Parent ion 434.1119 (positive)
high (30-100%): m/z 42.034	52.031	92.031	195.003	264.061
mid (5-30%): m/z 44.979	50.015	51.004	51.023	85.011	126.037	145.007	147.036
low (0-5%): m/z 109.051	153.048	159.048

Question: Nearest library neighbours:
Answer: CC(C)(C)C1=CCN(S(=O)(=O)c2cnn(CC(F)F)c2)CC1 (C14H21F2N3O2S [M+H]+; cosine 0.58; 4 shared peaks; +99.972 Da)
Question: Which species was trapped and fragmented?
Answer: [M+H]+
Question: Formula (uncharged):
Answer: C16H21F2N5O3S2
Question: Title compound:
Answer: 1-{[1-(DIFLUOROMETHYL)-5-METHYL-1H-PYRAZOL-4-YL]SULFONYL}-N-[2-(2-METHYL-1,3-THIAZOL-4-YL)ETHYL]PROLINAMIDE
Question: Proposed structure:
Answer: Cc1nc(CCNC(=O)C2CCCN2S(=O)(=O)c2cnn(C(F)F)c2C)cs1
Question: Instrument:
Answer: Orbitrap ID-X, MSn scans merged into one pseudo-MS2
Question: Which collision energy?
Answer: stepped or merged NCE 20/40/45/60
